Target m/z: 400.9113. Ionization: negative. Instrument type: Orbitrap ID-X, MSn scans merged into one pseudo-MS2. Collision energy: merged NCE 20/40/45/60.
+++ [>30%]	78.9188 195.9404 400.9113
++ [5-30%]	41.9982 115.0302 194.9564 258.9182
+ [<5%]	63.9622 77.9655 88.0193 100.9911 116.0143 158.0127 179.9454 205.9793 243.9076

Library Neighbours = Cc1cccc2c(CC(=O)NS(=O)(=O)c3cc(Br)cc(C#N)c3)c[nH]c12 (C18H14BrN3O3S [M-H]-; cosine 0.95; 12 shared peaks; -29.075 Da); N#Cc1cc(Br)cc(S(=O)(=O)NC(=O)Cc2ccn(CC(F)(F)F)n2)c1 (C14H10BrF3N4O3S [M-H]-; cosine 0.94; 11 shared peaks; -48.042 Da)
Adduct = [M-H]-
Neutral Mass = 401.9189
Formula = C12H8BrClN4O3S
Fragments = 258.9182 C7H4BrN2O2S-; 78.9188 Br-; 41.9982 CNO-
Diagnostic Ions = 78.9188 = bromide; 41.9982 = cyanate
Smiles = N#Cc1cc(Br)cc(S(=O)(=O)NC(=O)Cn2cc(Cl)cn2)c1
